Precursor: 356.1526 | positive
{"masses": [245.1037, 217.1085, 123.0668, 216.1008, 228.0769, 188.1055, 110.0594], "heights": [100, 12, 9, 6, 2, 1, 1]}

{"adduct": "[M+H]+", "neutral_mass": "355.1445", "candidate_formulas": "C13H21F4N5S (-0.2 ppm), C18H18FN5O2 (+2.5 ppm), C13H18F5N5O (+6.1 ppm), C15H24F3NO3S (+6.8 ppm), C20H21NO5 (+9.4 ppm); 57 CHNOPSFCl formulas within 10 ppm", "formula": "C18H18FN5O2", "smiles": "COc1cc(Cc2cnc(N)nc2N)ccc1OCc1cccnc1F", "instrument": "Bruker timsTOF Pro 2", "collision_energy": "40 eV", "ccs": "175.3"}
